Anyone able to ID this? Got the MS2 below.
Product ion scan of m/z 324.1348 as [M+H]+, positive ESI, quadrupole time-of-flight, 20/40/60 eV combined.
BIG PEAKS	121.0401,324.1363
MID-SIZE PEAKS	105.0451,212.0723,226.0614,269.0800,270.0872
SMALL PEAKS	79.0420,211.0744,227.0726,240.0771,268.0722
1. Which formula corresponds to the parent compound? C18H17N3O3
2. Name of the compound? 4-{5-[2-(cyclopropylmethoxy)-4-methoxyphenyl]-1,2,4-oxadiazol-3-yl}pyridine
3. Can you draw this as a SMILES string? COc1ccc(-c2nc(-c3ccncc3)no2)c(OCC2CC2)c1
